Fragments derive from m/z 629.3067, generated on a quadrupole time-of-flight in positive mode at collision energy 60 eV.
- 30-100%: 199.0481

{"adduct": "[2M+Na]+", "formula": "C16H21N3O3", "groups": "carboxylic acid, amide, benzene ring, pyrazole", "smiles": "Cn1nc(C(=O)N(CC(=O)O)CC(C)(C)C)c2ccccc21"}
